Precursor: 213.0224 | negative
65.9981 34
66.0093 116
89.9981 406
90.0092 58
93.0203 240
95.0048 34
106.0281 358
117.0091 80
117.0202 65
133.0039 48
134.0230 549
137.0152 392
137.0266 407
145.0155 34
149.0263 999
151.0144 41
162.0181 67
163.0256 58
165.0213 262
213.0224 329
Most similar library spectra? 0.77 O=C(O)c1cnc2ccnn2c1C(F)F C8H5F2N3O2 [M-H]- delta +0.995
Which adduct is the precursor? [M-H]-
What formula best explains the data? C7H4F2N4O2
Major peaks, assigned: 165.0213 C6H2FN4O-; 149.0263 C6H2FN4-; 134.0230 C5H2N4O-
Notes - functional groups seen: carboxylic acid, pyrimidine
Predicted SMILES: C(F)(F)c1c(C(=O)O)cnc2ncnn12
MS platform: Orbitrap ID-X
CE: 45% (normalized)
